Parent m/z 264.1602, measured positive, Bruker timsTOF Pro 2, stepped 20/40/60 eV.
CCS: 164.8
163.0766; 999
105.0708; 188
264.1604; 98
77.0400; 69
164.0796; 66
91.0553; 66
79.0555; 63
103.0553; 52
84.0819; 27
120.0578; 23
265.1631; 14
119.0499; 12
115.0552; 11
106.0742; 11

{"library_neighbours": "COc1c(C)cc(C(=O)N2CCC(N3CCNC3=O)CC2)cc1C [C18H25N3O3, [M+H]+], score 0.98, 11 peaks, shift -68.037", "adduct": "[M+H]+", "neutral_mass": "263.1521", "formula": "C15H21NO3", "diagnostic_ions": "77.0400 = phenyl", "smiles": "COc1c(C)cc(C(=O)N2CCCC2CO)cc1C", "name": "[1-(4-methoxy-3,5-dimethylbenzoyl)pyrrolidin-2-yl]methanol"}
